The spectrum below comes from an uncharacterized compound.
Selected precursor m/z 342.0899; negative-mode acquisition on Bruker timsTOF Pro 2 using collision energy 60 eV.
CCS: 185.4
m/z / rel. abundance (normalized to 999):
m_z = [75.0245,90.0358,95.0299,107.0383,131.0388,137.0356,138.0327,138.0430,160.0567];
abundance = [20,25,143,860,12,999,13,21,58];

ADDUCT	[M-H]-
FORMULA	C17H14FN3O4
GROUPS	amide, nitro, benzene ring, aryl fluoride
SMILES	c1c(NC(=O)C(=O)NC2(c3cccc(F)c3)CC2)cccc1[N+](=O)[O-]
